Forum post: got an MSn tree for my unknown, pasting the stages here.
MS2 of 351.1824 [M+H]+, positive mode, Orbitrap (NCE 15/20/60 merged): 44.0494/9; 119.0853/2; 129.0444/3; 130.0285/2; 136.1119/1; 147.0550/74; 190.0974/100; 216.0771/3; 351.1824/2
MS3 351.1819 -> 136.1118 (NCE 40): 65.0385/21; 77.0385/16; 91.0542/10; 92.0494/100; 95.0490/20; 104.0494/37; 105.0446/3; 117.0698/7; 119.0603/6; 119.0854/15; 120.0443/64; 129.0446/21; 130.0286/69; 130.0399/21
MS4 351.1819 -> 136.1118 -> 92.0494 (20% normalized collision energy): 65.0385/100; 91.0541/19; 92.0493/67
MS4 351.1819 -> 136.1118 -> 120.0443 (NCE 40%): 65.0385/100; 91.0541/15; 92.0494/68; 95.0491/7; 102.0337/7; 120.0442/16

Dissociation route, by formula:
C20H23N4O2+ -(C11H9N3O2)-> C9H14N+ -(C3H8)-> C6H6N+
Formula: C20H22N4O2
Smiles: Cc1cccc(CCNC(=O)N(C)Cc2nc3ccccc3c(=O)[nH]2)c1
